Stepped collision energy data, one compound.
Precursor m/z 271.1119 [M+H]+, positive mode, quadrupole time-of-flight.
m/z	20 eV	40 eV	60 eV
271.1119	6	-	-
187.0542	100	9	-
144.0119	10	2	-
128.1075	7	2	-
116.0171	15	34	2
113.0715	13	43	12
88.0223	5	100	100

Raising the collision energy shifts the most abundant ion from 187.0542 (C7H11N2O2S+) to 88.0223 (C3H6NS+).
Peak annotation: 187.0542 C7H11N2O2S+; 144.0119 C5H6NO2S+; 116.0171 C4H6NOS+; 113.0715 C5H9N2O+; 88.0223 C3H6NS+. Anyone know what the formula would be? C12H18N2O3S. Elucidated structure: O=C1CSCN1CC(=O)N1CCOCC1C1CC1. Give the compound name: 3-[2-(3-cyclopropylmorpholin-4-yl)-2-oxoethyl]-1,3-thiazolidin-4-one.
